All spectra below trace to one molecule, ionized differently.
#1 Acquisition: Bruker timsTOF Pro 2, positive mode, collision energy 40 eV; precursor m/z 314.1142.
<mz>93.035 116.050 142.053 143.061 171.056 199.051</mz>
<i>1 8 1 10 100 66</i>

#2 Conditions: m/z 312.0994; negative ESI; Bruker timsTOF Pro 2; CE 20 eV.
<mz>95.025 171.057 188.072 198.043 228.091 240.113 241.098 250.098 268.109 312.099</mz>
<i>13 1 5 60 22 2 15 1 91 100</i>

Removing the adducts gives 313.1069 from 314.1142 as [M+H]+; 313.1067 from 312.0994 as [M-H]-.
Based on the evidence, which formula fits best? C16H15N3O4. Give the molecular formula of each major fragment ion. from the [M+H]+ precursor, 199.051 C11H7N2O2+, 171.056 C10H7N2O+, 143.061 C9H7N2+, 116.050 C8H6N+. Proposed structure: O=C(O)C1CCCN1C(=O)c1cccc(Oc2cnccn2)c1.
